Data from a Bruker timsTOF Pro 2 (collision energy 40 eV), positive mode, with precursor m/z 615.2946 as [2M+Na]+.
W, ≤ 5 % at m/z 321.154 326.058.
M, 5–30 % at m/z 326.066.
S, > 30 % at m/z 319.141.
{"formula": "C18H20N2O2", "fragments": "319.141 C18H20N2NaO2+"}
